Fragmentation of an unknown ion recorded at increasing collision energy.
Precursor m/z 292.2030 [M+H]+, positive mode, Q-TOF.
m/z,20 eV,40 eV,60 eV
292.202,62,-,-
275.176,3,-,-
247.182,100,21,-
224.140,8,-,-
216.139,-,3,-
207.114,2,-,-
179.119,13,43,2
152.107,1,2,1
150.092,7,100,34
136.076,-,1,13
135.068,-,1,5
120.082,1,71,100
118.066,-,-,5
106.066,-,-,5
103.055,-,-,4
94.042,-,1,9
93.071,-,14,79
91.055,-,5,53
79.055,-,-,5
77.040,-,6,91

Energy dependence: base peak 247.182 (C15H23N2O+) at low CE -> 120.082 (C8H10N+) at high CE.
Fragments	247.182 C15H23N2O+; 179.119 C10H15N2O+; 150.092 C9H12NO+; 136.076 C8H10NO+; 120.082 C8H10N+; 93.071 C7H9+; 91.055 C7H7+; 77.040 C6H5+
Formula	C16H25N3O2
Smiles	COc1c(C)cnc(CN(CC(N)=O)C2CCCC2)c1C
